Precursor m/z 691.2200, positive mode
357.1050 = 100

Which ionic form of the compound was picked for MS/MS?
[2M+Na]+
Which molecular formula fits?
C17H19FN2O2S
Which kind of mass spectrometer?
Bruker timsTOF Pro 2
Which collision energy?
20 eV
CCS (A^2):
247.6
